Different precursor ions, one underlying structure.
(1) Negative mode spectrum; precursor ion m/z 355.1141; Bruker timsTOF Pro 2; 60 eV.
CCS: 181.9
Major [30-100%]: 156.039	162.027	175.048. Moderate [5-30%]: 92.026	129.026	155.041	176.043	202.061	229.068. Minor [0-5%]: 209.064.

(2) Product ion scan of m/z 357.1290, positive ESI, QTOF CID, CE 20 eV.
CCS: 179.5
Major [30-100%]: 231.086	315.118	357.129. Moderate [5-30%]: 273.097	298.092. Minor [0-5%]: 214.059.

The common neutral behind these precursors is 356.1214 from 355.1141 as [M-H]-, 356.1217 from 357.1290 as [M+H]+.
Elemental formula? C14H15F3N6O2
What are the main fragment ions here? from the [M+H]+ precursor, 315.118 C12H14F3N6O+; 298.092 C12H11F3N5O+; 273.097 C11H12F3N4O+; 231.086 C9H10F3N4+
Structure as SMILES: CC(=O)NC1(c2nc(C)no2)CCN(c2nccc(C(F)(F)F)n2)C1
